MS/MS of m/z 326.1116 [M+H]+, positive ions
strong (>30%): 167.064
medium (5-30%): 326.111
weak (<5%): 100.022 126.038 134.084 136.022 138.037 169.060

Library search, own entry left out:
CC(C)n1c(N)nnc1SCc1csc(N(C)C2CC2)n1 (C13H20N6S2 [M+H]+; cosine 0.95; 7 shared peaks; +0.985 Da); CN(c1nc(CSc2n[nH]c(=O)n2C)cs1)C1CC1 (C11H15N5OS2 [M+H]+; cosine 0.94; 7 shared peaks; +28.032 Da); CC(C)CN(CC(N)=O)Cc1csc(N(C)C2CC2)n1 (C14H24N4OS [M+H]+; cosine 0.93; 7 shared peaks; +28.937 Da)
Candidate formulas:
C11H16N7O3P (-2.8 ppm), C13H19N5OS2 (+3.8 ppm), C18H13F2N3O (+5.1 ppm), C12H15N5O6 (+6.4 ppm); 59 CHNOPSFCl formulas within 10 ppm
Chemical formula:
C13H19N5OS2
Q: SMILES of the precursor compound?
CCCn1c(O)nnc1SCc1csc(N(C)C2CC2)n1
Which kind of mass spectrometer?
Bruker timsTOF Pro 2
Energy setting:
20 eV
Collision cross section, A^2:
174.6
